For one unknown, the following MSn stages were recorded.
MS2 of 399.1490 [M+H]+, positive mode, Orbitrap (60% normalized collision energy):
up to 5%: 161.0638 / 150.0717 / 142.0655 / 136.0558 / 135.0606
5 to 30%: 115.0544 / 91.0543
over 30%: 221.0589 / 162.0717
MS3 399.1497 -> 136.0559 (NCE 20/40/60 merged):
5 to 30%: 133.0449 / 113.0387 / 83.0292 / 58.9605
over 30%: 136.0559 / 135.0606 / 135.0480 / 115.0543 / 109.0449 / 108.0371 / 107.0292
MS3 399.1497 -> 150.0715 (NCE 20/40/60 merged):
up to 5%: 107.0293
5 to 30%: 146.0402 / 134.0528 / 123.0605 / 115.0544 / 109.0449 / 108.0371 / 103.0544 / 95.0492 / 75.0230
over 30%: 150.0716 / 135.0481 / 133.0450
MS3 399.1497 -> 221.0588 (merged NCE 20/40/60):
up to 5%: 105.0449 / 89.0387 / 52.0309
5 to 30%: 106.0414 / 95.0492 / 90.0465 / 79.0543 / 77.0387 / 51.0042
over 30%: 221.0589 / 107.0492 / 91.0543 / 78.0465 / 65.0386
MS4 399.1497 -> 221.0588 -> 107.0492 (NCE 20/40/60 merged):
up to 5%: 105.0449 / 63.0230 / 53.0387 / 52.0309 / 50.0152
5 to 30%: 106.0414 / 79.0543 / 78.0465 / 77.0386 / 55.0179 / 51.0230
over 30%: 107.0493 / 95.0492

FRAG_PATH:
C20H20F5N2O+ -(C12H13F4NO)-> C8H7FN+
C20H20F5N2O+ -(C11H11F4NO)-> C9H9FN+
C20H20F5N2O+ -(C10H11FN2)-> C10H9F4O+ -(C3H2F4)-> C7H7O+
FORMULA: C20H19F5N2O
CLASS: Tryptamines and derivatives
SMILES: N(CCc1c[nH]c2cc(F)ccc12)Cc1cccc(OCC(F)(F)C(F)F)c1
NAME: Idalopirdine
